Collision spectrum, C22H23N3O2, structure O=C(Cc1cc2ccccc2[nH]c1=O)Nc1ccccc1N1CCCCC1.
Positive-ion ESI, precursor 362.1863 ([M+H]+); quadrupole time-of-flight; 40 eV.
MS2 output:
peaks <- data.frame(productMz = c(130.0662, 158.0611, 175.1233, 177.1392, 186.0559),
  intensity = c(5, 100, 3, 20, 13),
  ion = c("C9H8N+", "C10H8NO+", "C11H15N2+", "C11H17N2+", "C11H8NO2+"))
CCS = 187.8
